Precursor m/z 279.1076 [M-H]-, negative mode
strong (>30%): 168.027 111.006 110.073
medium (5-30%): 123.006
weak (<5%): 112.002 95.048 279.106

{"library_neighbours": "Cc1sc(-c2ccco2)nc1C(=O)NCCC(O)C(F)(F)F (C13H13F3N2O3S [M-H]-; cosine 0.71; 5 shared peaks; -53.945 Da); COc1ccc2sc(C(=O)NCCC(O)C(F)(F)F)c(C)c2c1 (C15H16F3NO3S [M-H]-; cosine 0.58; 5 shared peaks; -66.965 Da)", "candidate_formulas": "C10H15F3N4O2 (+0.6 ppm), C13H22F2S2 (+6.3 ppm), C9H21N4O2PS (+9.3 ppm); 23 CHNOPSFCl formulas within 10 ppm", "formula": "C10H15F3N4O2", "fragments": "168.027 C5H5F3NO2-, 111.006 C3H2F3O-, 110.073 C5H8N3-", "smiles": "C(F)(F)(F)C(O)CCNC(=O)Nc1cc(C)nn1C", "instrument": "Bruker timsTOF Pro 2", "collision_energy": "20 eV", "ccs": "169.5"}
